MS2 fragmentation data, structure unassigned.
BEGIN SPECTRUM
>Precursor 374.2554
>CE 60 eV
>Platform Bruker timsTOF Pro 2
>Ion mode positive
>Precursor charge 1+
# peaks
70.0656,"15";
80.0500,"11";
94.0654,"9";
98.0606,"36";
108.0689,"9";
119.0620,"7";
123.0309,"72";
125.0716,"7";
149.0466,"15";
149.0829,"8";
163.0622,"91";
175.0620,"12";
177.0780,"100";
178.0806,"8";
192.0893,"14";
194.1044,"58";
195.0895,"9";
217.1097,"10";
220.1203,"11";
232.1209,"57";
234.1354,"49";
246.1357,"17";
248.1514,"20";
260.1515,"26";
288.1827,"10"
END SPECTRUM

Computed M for [M+H]+: 374.2554 - 1.0073 = 373.2481
Taking C20H31N5O2 from the 20 candidates at 10 ppm (+0.9 ppm error, RDBE 8).
Annotated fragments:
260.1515 C13H18N5O+, loss of C7H14O
248.1514 C12H18N5O+, loss of C8H14O
246.1357 C12H16N5O+, loss of C8H16O
234.1354 C11H16N5O+, loss of C9H16O
232.1209 C11H14N5O+, loss of C9H18O
194.1044 C8H12N5O+, loss of C12H20O
177.0780 C8H9N4O+, loss of C12H23NO
163.0622 C7H7N4O+, loss of C13H25NO
98.0606 C5H8NO+, loss of C15H24N4O
These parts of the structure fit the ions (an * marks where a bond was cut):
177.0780 *Cn1c(*)nnc1C(=O)N1CCCC1
163.0622 *c1nnc(C(=O)N2CCCC2)n1*
98.0606 *C(=O)N1CCCC1
Confirmed: C=CCn1c(C(=O)N2CCCC2)nnc1N1CCC(OC2CCCC2)CC1 (C20H31N5O2).
